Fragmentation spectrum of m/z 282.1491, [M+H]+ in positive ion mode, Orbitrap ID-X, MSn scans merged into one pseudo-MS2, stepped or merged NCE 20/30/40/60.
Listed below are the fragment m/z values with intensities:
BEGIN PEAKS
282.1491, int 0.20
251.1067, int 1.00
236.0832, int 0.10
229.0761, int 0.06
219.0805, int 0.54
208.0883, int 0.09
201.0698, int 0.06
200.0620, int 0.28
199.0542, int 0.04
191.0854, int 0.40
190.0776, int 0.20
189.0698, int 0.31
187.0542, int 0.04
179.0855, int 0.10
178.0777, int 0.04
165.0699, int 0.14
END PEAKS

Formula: C18H19NO2
Fragment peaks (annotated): 251.1067 C17H15O2+; 219.0805 C16H11O+; 200.0620 C16H8+; 191.0854 C15H11+; 189.0698 C15H9+
Parent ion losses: CH5N (methylamine) to 251.1067
Into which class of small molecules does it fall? Aporphines
Suggested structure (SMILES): COc1cc2c3c(c1O)-c1ccccc1CC3N(C)CC2
Compound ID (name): (-)-Lirinidine
